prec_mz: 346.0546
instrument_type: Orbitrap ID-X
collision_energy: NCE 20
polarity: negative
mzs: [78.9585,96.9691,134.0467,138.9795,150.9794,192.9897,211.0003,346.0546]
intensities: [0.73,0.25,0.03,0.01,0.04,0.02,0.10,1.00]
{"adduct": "[M-H]-", "precursor_ion": "C10H13N5O7P-", "fragments": "96.9691 H2O4P-; 78.9585 O3P-", "formula": "C10H14N5O7P", "rdbe": "7", "np_class": "Carbohydrates / Nucleosides", "name": "5'-adenylic acid", "smiles": "Nc1ncnc2c1ncn2C1OC(COP(=O)(O)O)C(O)C1O", "reported_from": "Homo sapiens, Caenorhabditis elegans, Phaseolus vulgaris, Arabidopsis thaliana"}
